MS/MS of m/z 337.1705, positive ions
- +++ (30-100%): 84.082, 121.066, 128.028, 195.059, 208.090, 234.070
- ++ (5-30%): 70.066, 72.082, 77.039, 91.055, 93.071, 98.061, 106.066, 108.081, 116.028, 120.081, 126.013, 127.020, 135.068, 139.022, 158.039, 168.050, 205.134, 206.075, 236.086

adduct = [M+H]+
neutral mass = 336.1620
formula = C16H24N4O2S
fragments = 236.086 C11H14N3OS+, 234.070 C11H12N3OS+, 208.090 C10H14N3S+, 195.059 C9H11N2OS+, 128.028 C4H6N3S+, 121.066 C8H9O+, 93.071 C7H9+, 84.082 C5H10N+
smiles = COCc1nsc(N2CCC3(CC2)CC3C(=O)N2CCCC2)n1
instrument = Bruker timsTOF Pro 2
collision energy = 40 eV
